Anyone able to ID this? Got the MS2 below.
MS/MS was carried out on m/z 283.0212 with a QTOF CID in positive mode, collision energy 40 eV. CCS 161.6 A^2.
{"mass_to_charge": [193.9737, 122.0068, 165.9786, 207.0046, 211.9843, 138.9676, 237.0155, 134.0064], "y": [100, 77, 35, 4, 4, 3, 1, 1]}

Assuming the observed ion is [M+H]+, M is 283.0212 - 1.0073 = 282.0139 Da.
61 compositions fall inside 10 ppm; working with C11H10N2O3S2 (+2.3 ppm; RDBE 8).
Diagnostic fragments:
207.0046 C9H7N2S2+, loss of C2H4O3
193.9737 C8H4NOS2+, loss of C3H7NO2
165.9786 C7H4NS2+, loss of C4H7NO3
Substructure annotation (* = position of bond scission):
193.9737 *C(=O)c1csc(-c2cccs2)n1
165.9786 *c1csc(-c2cccs2)n1
Our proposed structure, COC(=O)CNC(=O)c1csc(-c2cccs2)n1, matches the formula C11H10N2O3S2.
